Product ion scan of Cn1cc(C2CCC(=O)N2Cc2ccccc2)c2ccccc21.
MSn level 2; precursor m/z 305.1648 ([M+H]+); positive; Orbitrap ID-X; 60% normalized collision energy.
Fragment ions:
30-100%: 170.0964 [C12H12N+], 91.0540 [C7H7+]. 5-30%: 183.0680 [C12H9NO+], 155.0728 [C11H9N+], 144.0806 [C10H10N+], 42.0338 [C2H4N+]. 0-5%: 200.1073 [C13H14NO+], 198.0914 [C13H12NO+], 169.0886 [C12H11N+], 158.0962 [C11H12N+], 157.0885 [C11H11N+], 131.0728 [C9H9N+], 129.0696 [C10H9+], 84.0442 [C4H6NO+], 65.0384.
